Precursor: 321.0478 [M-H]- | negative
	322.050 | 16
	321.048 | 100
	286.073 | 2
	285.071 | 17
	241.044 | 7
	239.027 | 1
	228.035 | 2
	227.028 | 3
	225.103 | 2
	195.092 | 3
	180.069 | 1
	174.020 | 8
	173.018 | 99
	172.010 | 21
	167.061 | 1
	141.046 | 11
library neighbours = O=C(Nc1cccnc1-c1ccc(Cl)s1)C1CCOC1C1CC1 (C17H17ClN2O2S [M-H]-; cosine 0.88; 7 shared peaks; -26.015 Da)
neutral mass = 322.0543
candidate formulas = C11H16FN2O4PS (-0.5 ppm), C15H15ClN2O2S (+2.5 ppm), C19H12FO2P (-2.5 ppm), C11H11N6O4P (-8.9 ppm); 99 CHNOPSFCl formulas within 10 ppm
formula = C15H15ClN2O2S
fragments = 285.071 C15H13N2O2S-; 173.018 C9H5N2S-; 172.010 C9H4N2S-
neutral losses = ClH (hydrogen chloride) to 285.071
smiles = O=C(Nc1cccnc1-c1ccc(Cl)s1)C1CCOCC1
name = N-[2-(5-chlorothiophen-2-yl)pyridin-3-yl]oxane-4-carboxamide
instrument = Bruker timsTOF Pro 2
collision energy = stepped 20/40/60 eV
ccs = 181.1
